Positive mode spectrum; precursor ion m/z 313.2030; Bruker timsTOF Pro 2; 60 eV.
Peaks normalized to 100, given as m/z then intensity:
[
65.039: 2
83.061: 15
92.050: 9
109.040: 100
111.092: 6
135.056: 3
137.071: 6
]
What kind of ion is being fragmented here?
[M+H]+
Neutral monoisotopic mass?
312.1950
Parent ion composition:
C18H25N4O+
Which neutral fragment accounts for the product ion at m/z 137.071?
C11H16N2
Neutral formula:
C18H24N4O
Rings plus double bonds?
9
Structure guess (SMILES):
CCn1nc(C)cc1C(=O)Nc1cccc(NC2CCCC2)c1
